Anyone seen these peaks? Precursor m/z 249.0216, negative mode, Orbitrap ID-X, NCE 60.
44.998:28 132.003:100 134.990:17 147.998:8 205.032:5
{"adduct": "[M-H]-", "candidate_formulas": "C8H3F5N4 (+4.4 ppm), C12H10O4S (-4.4 ppm), C12H7FO5 (+4.5 ppm); 15 CHNOPSFCl formulas within 5 ppm", "formula": "C12H10O4S", "fragments": "147.998 C8H4OS-; 132.003 C8H4S-; 44.998 CHO2-", "rdbe": "8", "smiles": "CCOC(=O)c1cc2ccc(C(=O)O)cc2s1", "name": "BENZO[B]THIOPHENE-2,6-DICARBOXYLIC ACID 2-ETHYL ESTER"}
